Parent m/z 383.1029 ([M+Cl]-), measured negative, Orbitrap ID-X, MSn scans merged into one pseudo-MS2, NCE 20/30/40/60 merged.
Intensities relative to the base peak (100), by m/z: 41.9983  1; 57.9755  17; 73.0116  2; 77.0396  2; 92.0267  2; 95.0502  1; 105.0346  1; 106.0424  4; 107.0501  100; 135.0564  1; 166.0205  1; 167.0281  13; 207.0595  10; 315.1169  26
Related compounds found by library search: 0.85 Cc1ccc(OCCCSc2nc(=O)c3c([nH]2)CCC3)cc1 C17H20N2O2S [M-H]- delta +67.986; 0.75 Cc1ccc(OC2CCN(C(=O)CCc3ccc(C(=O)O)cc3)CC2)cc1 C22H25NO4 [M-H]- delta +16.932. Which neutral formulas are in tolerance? C18H16N6O2 (+0.1 ppm), C12H21ClF4N4O (-1.4 ppm), C13H17ClN10 (+2.5 ppm), C16H29O2PS2 (-3.3 ppm), C17H20N2O6 (+3.9 ppm); 42 CHNOPSFCl formulas within 5 ppm. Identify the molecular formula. C18H16N6O2. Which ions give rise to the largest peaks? 107.0501 C7H7O-. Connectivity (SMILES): CC(NC(=O)c1ccccc1)c1nc(-c2ccc3c(c2)nnn3C)no1.
